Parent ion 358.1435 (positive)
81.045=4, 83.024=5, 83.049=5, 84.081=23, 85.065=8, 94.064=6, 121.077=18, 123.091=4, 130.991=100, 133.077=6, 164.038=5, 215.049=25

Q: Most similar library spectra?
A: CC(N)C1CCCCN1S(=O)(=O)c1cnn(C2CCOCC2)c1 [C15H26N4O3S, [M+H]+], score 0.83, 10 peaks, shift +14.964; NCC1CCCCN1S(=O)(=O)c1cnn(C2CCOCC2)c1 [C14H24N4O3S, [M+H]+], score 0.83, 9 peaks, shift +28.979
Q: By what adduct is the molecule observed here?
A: [M+H]+
Q: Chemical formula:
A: C15H23N3O5S
Q: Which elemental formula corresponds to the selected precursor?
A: C15H24N3O5S+
Q: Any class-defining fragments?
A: 84.081 = tetrahydropyridinium (piperidine type)
Q: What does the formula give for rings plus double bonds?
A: 6
Q: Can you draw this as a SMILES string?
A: O=C(O)CC1CCCCN1S(=O)(=O)c1cnn(C2CCOCC2)c1
Q: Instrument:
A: Bruker timsTOF Pro 2
Q: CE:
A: 60 eV
Q: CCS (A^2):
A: 180.7
